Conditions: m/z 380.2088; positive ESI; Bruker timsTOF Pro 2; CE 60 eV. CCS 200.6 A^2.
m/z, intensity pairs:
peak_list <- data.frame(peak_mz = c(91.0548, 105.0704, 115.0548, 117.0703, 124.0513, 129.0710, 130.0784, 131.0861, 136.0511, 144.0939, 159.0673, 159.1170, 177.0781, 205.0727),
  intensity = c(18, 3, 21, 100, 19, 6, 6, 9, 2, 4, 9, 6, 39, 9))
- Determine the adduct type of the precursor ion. [M+H]+
- Best-fit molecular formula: C21H25N5O2
- Enter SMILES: Cn1ncc2c(=O)[nH]c(CCC(=O)NC3CCC(C)(C)c4ccccc43)nc21
